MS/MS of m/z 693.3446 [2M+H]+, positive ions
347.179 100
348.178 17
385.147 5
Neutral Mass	346.1693
Formula	C19H23FN2O3
Instrument	Bruker timsTOF Pro 2
Collision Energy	20 eV
Ccs	255.6
